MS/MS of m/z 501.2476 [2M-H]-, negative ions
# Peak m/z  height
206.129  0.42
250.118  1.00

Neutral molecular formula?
C12H17N3O3
Give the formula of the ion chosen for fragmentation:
C24H33N6O6-
What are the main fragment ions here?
250.118 C12H16N3O3-; 206.129 C11H16N3O-
Compound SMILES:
Cc1nn(C)c(C)c1C(=O)N1CCC(C(=O)O)C1
Name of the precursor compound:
1-(1,3,5-trimethyl-1H-pyrazole-4-carbonyl)pyrrolidine-3-carboxylic acid
Instrument:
Bruker timsTOF Pro 2
Collision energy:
40 eV
CCS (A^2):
216.3
